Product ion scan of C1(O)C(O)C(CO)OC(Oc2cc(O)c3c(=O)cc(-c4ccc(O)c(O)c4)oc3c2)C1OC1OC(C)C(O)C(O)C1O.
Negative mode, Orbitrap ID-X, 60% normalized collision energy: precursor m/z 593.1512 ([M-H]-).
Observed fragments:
high, > 30 %: 284.033 [C15H8O6-], 285.040 [C15H9O6-].
